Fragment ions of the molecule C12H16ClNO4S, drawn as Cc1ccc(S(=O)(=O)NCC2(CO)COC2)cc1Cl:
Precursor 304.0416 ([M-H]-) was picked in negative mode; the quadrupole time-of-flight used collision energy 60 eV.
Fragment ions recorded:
79.9821 42 H2NO2S-
82.0294 17 C4H4NO-
104.0504 59
125.0177 27 C7H6Cl-
140.0276 16
141.0138 21
203.9827 27
203.9897 100 C7H7ClNO2S-
